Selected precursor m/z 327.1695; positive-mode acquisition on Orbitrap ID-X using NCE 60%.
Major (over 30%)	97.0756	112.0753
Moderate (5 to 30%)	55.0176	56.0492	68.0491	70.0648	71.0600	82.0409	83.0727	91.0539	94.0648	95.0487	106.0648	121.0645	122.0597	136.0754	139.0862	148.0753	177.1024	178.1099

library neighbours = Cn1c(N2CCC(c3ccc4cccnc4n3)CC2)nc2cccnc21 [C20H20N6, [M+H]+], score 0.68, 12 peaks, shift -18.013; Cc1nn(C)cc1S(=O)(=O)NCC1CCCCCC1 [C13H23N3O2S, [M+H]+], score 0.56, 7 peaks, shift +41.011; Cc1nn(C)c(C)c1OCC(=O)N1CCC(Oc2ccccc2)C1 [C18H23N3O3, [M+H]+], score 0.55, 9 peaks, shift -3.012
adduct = [M+H-H2O]+
formula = C19H24N2O4
fragments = 136.0754 C8H10NO+; 121.0645 C8H9O+; 112.0753 C6H10NO+; 106.0648 C7H8N+; 97.0756 C5H9N2+; 91.0539 C7H7+; 82.0409 C5H6O+; 68.0491 C4H6N+
smiles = Cc1ccccc1OCC(=O)N1CCN(CC(O)c2ccco2)CC1
